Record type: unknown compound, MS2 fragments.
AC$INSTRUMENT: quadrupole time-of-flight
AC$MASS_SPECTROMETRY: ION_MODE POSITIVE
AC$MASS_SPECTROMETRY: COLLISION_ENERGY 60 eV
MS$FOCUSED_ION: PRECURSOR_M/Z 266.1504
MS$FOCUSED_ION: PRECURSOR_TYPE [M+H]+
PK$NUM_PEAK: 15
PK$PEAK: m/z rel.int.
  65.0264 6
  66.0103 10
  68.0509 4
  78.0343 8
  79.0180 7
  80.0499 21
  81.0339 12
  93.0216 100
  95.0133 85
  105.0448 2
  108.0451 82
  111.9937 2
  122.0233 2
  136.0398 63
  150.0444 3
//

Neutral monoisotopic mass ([M+H]+): 266.1504 - 1.0073 = 265.1431 Da
Filtering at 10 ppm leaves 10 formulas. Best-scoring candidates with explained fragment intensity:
C13H19N3O3 +1.8 ppm, 99%
C8H20ClN7O +5.0 ppm, 65%
C11H16FN7 -7.5 ppm, 63%
C13H19N3O3 explains the most fragment signal, so it is taken as the formula (+1.8 ppm, 6 rings plus double bonds).
MS2 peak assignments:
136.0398 C7H6NO2+, loss of C6H14N2O
108.0451 C6H6NO+, loss of C7H14N2O2
93.0216 C5H3NO+, loss of C8H17N2O2
81.0339 C5H5O+, loss of C8H15N3O2
80.0499 C5H6N+, loss of C8H14N2O3
79.0180 C5H3O+, loss of C8H17N3O2
78.0343 C5H4N+, loss of C8H16N2O3
Pieces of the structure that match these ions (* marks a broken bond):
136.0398 *C(=O)c1ccc(OC)nc1
108.0451 *c1ccc(OC)nc1
93.0216 *Oc1ccc(*)cn1
80.0499 *c1ccc(*)nc1
On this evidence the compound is 3-[(6-methoxypyridin-3-yl)formamido]-N-propylpropanamide (C13H19N3O3), SMILES CCCNC(=O)CCNC(=O)c1ccc(OC)nc1.
